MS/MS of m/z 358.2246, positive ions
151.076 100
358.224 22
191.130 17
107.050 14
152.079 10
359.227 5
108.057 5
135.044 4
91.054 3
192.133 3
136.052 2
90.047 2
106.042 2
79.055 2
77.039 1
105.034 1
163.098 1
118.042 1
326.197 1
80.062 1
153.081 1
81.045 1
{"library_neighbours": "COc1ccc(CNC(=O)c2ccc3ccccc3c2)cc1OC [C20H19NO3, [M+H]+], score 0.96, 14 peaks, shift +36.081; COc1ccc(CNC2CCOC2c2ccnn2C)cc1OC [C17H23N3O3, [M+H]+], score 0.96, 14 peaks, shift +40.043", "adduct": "[M+H]+", "candidate_formulas": "C19H27N5O2 (+2.4 ppm), C11H31N7O4S (+4.2 ppm), C16H28F5N3 (-8.4 ppm); 29 CHNOPSFCl formulas within 10 ppm", "formula": "C19H27N5O2", "fragments": "191.130 C10H15N4+, 151.076 C9H11O2+, 135.044 C8H7O2+, 107.050 C7H7O+, 91.054 C7H7+", "diagnostic_ions": "107.050 = hydroxybenzyl; 91.054 = benzyl/tropylium", "groups": "methoxy, secondary amine, benzene ring, pyrrolidine, pyrimidine", "smiles": "CNc1cc(N2CCCC2CNCc2ccc(OC)c(OC)c2)ncn1", "instrument": "Bruker timsTOF Pro 2", "collision_energy": "stepped 20/40/60 eV", "ccs": "187.2"}
